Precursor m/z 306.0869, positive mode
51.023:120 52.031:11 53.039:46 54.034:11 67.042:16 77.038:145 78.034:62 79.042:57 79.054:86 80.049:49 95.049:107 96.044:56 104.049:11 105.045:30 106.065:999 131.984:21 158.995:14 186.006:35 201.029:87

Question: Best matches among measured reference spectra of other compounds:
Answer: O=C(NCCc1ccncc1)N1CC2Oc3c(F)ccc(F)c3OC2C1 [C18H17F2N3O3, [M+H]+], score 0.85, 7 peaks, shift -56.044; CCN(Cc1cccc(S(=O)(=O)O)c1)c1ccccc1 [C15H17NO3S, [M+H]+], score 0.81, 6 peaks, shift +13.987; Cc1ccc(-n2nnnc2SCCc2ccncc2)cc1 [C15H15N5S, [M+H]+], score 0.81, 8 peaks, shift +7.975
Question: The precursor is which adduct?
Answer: [M+H]+
Question: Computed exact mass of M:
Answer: 305.0798
Question: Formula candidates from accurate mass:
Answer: C9H21ClNO6P (+0.4 ppm), C15H13F2N3S (-0.7 ppm), C9H21ClFN3OS2 (-0.8 ppm), C17H11N3O3 (-1.4 ppm), C8H13FN7O3P (-1.7 ppm); 28 CHNOPSFCl formulas within 5 ppm
Question: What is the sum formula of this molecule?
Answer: C15H13F2N3S
Question: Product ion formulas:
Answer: 201.029 C8H7F2N2S+, 106.065 C7H8N+, 79.042 C5H5N+, 78.034 C5H4N+, 77.038 C6H5+
Question: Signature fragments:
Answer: 77.038 = phenyl
Question: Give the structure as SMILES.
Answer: CN(CCc1ccncc1)c1nc2c(F)cc(F)cc2s1
Question: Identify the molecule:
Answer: 4,6-difluoro-N-methyl-N-[2-(pyridin-4-yl)ethyl]-1,3-benzothiazol-2-amine
Question: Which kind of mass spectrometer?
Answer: Orbitrap ID-X, MSn scans merged into one pseudo-MS2
Question: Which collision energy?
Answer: merged NCE 15/20/40/60
